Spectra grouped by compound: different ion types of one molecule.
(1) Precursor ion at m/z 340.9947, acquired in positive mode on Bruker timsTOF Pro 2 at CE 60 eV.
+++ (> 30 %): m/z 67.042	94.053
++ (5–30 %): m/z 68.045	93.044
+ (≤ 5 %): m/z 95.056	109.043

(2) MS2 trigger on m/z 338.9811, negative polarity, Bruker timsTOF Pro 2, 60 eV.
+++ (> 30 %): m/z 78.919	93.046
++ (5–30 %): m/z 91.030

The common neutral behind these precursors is 339.9874 from 340.9947 as [M+H]+; 339.9884 from 338.9811 as [M-H]-.
Formula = C13H13BrN2O2S
Fragments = from the [M-H]- precursor, 93.046 C5H5N2-, 91.030 C5H3N2-, 78.919 Br-
Smiles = Cc1cc(C)c(S(=O)(=O)Nc2cccnc2)cc1Br
